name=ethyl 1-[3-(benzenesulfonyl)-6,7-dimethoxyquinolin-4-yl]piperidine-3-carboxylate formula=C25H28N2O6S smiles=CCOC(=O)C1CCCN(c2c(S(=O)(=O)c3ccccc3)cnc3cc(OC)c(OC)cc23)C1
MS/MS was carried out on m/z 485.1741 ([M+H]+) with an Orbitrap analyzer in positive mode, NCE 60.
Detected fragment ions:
| m/z | rel. int. |
|---|---|
| 189.0780 | 870 |
| 202.0860 | 330 |
| 215.0811 | 124 |
| 216.1017 | 206 |
| 217.0969 | 68 |
| 221.0681 | 169 |
| 229.0972 | 69 |
| 243.1125 | 916 |
| 257.1289 | 75 |
| 271.1441 | 999 |
| 274.1071 | 70 |
| 301.1186 | 258 |
| 315.1337 | 297 |
| 329.1496 | 215 |
| 343.1655 | 74 |
| 457.1430 | 91 |
